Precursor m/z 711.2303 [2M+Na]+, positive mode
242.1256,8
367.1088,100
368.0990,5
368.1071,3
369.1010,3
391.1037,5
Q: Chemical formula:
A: C18H20N2O3S
Q: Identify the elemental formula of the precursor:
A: C36H40N4NaO6S2+
Q: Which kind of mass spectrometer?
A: Bruker timsTOF Pro 2
Q: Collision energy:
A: stepped 20/40/60 eV
Q: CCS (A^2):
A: 273.9
